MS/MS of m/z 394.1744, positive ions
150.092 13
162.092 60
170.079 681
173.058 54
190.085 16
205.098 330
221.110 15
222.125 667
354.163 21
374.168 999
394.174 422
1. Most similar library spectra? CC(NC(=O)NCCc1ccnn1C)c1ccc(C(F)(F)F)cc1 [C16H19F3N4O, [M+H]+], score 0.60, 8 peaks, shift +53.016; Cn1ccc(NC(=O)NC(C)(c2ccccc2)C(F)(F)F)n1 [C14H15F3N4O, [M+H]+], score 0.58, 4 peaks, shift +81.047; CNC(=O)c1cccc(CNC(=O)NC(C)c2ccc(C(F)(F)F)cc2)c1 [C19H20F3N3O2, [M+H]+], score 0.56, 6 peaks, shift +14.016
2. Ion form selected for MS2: [M+H]+
3. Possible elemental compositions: C12H29FN3O8P (-1.3 ppm), C20H22F3N3O2 (+1.8 ppm), C13H27F4N5S2 (+6.9 ppm), C11H24N9O5P (+8.4 ppm), C20H28NO5P (-8.6 ppm); 100 CHNOPSFCl formulas within 10 ppm
4. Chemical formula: C20H22F3N3O2
5. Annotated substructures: amide; urea; benzene ring; trifluoromethyl
6. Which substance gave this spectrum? N,N-dimethyl-4-[({[(1R)-1-[4-(trifluoromethyl)phenyl]ethyl]carbamoyl}amino)methyl]benzamide
7. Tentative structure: CC(NC(=O)NCc1ccc(C(=O)N(C)C)cc1)c1ccc(C(F)(F)F)cc1
8. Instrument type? Bruker timsTOF Pro 2
9. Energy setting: 20 eV
10. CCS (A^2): 185.3
